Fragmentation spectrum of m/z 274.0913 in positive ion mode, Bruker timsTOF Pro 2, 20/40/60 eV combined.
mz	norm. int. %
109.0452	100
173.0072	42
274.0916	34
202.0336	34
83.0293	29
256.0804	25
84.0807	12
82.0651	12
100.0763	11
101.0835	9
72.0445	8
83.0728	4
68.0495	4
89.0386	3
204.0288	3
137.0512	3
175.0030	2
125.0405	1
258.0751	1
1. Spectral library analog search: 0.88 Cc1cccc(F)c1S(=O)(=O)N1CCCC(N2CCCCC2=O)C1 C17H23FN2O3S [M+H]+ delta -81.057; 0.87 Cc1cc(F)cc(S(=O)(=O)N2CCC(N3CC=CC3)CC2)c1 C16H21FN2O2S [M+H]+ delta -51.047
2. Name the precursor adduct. [M+H]+
3. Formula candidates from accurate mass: C12H16FNO3S (+1.9 ppm), C7H20ClN5S2 (-3.1 ppm), C8H15F3N3O2P (-5.0 ppm), C9H15ClF3N3O (-5.7 ppm); 25 CHNOPSFCl formulas within 10 ppm
4. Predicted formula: C12H16FNO3S
5. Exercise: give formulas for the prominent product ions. 256.0804 C12H15FNO2S+, 202.0336 C8H9FNO2S+, 173.0072 C7H6FO2S+, 109.0452 C7H6F+, 84.0807 C5H10N+
6. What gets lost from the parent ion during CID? H2O (water) to 256.0804
7. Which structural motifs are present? alcohol, sulfonamide, benzene ring, piperidine, aryl fluoride
8. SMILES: Cc1cc(F)ccc1S(=O)(=O)N1CCC(O)CC1
